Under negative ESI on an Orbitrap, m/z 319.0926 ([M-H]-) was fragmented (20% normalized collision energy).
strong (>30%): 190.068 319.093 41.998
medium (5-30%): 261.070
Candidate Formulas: C18H21ClOS (-0.9 ppm), C10H16F4N2O5 (+1.1 ppm), C13H18F2N2O3S (-2.3 ppm), C13H21ClF4S (+3.2 ppm), C11H13ClN10 (-4.5 ppm); 31 CHNOPSFCl formulas within 5 ppm
Formula: C13H18F2N2O3S
Groups: amide, alcohol, methoxy, thiazole
Smiles: COCc1ncc(C(=O)NCC2(O)CCC(F)(F)CC2)s1
